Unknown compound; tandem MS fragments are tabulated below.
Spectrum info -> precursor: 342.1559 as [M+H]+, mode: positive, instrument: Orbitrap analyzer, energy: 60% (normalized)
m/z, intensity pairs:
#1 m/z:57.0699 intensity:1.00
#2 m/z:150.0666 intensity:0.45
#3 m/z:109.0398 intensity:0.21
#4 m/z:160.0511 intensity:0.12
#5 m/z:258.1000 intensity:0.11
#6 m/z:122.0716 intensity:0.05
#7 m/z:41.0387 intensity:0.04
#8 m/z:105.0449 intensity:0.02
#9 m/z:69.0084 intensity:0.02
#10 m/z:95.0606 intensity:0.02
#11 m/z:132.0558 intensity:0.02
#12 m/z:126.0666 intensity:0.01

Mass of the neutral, [M+H]+ basis: 342.1559 - 1.0073 = 341.1486 Da
Mass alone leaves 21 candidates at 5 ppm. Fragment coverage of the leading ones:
C17H19N5O3 -0.5 ppm, 100%
C12H20ClN9O +2.0 ppm, 100%
C11H20N9O2P +2.5 ppm, 100%
Fragment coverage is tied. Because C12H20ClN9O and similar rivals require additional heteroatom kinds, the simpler C17H19N5O3 is chosen (-0.5 ppm; RDBE 11).
Explained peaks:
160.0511 C8H6N3O+, loss of C9H14N2O2
150.0666 C7H8N3O+, loss of C10H12N2O2
122.0716 C6H8N3+, loss of C11H12N2O3
109.0398 C5H5N2O+, loss of C12H15N3O2
57.0699 C4H9+, loss of C13H11N5O3; butyl cation
41.0387 C3H5+, loss of C14H15N5O3
Substructures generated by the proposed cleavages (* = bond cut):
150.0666 *Nc1cc(-c2ccco2)nn1*
109.0398 *c1nc(=O)cc(C)[nH]1
57.0699 *C(C)(C)C
These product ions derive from Cc1cc(=O)nc(-n2nc(-c3ccco3)cc2NC(=O)C(C)(C)C)[nH]1, molecular formula C17H19N5O3.
